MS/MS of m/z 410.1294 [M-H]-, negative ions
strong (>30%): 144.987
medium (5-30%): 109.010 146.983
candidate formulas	C19H23ClFN3O4 (+1.4 ppm), C15H22ClN9OS (+2.5 ppm), C18H20F3N5OS (+6.3 ppm), C16H27ClFN3O4S (-6.8 ppm), C15H18F5N5O3 (+9.0 ppm); 161 CHNOPSFCl formulas within 10 ppm
formula	C19H23ClFN3O4
fragments	144.987 C6H3ClFO-, 109.010 C6H2FO-
groups	amide, benzene ring, aryl fluoride, aryl chloride
smiles	CC(Oc1ccc(F)cc1Cl)C(=O)NC1(c2nc(C(C)C)no2)CCOCC1
instrument	Bruker timsTOF Pro 2
collision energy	60 eV
ccs	193.8
